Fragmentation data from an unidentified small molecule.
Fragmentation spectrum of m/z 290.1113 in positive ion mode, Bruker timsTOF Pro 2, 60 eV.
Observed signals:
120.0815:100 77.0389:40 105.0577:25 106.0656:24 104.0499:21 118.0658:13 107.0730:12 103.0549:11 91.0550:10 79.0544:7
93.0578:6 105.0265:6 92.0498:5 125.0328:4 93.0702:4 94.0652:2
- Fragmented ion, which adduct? [M+H]+
- Monoisotopic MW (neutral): 289.1038
- Identify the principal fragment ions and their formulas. 107.0730 C7H9N+; 106.0656 C7H8N+; 105.0577 C7H7N+; 105.0265 C3H3F2N2+; 104.0499 C7H6N+; 93.0578 C6H7N+; 79.0544 C6H7+; 77.0389 C6H5+
- Do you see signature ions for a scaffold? 77.0389 = phenyl
- Deduce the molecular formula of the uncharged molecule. C12H14F3N3O2
- rdbe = 6
- Compound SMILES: C(=O)(NCC(F)(F)F)NC(=O)CN(C)c1ccccc1
- Which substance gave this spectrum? 1-{2-[methyl(phenyl)amino]acetyl}-3-(2,2,2-trifluoroethyl)urea
